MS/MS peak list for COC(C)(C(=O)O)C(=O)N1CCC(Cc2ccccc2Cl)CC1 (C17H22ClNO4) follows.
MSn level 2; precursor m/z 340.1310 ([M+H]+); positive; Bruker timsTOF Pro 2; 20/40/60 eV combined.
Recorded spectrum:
strong (>30%): 294.1268 [C16H21ClNO2+] 266.1312 [C15H21ClNO+] 340.1319 [C17H23ClNO4+]
medium (5-30%): 208.0892 [C12H15ClN+] 125.0155 [C7H6Cl+] 210.1040 [C12H17ClN+]
weak (<5%): 103.0394 [C4H7O3+] 151.0313 [C9H8Cl+] 84.0813 [C5H10N+]
CCS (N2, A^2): 180.1
